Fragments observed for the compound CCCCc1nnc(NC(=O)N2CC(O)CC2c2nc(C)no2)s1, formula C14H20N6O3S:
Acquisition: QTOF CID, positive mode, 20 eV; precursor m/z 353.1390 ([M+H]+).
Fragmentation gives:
strong (>30%): 86.0605 [C4H8NO+] 170.0934 [C7H12N3O2+] 184.0548 [C7H10N3OS+]
medium (5-30%): 186.0509 353.1395 [C14H21N6O3S+]
